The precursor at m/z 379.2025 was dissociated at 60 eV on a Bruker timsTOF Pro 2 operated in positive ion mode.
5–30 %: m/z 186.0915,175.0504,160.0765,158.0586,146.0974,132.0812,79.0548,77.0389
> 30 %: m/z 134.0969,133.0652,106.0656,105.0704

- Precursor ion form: [M+H]+
- Main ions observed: 134.0969 C9H12N+; 133.0652 C9H9O+; 132.0812 C9H10N+; 106.0656 C7H8N+; 105.0704 C8H9+
- Which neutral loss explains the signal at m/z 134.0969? C14H15NO3
- Which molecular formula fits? C23H26N2O3
- Can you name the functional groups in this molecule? amide, benzene ring
- In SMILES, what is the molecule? CC(C)NC(=O)c1cccc2c1CCCN2C(=O)C1COc2ccccc2C1
